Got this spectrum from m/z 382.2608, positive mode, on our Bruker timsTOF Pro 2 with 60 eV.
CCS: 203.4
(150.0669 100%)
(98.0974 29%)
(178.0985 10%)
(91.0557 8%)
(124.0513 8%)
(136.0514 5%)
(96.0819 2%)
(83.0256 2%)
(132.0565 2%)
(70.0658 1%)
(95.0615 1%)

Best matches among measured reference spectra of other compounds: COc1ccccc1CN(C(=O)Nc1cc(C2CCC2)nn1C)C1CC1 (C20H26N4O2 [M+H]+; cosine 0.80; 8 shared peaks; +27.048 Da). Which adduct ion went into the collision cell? [M+H]+. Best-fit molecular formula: C22H31N5O. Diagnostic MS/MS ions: 91.0557 = benzyl/tropylium. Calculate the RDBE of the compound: 10. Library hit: 1-benzyl-3-(3-cyclobutyl-1-methyl-1H-pyrazol-5-yl)-1-(1-methylpiperidin-4-yl)urea. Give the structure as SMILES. CN1CCC(N(Cc2ccccc2)C(=O)Nc2cc(C3CCC3)nn2C)CC1.
